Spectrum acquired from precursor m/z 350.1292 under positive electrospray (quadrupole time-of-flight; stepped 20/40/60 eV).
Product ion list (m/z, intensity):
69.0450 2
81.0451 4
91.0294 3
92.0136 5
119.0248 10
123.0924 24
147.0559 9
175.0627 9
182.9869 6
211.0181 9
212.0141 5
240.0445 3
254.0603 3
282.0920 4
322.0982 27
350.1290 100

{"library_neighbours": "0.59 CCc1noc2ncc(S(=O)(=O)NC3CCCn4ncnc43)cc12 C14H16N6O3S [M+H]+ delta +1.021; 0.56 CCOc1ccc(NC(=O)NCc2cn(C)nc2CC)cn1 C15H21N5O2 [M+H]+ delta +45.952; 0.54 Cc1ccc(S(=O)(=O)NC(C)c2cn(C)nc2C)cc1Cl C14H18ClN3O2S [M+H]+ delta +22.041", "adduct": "[M+H]+", "neutral_mass": "349.1209", "formula": "C15H19N5O3S", "smiles": "CCc1noc2ncc(S(=O)(=O)NCC(C)Cn3cccn3)cc12"}
